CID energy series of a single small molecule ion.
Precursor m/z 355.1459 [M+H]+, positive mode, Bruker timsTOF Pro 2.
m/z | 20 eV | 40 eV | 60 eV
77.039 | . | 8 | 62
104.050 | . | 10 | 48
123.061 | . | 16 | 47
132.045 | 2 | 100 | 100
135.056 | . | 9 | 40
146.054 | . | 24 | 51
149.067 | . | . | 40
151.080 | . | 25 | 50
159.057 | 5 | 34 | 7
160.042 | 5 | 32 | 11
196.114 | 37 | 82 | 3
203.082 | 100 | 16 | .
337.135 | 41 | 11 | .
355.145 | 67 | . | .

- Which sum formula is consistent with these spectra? C20H19FN2O3
- Structural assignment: c1(C2CN(C(=O)Cc3noc4ccccc34)CCO2)ccc(F)c(C)c1
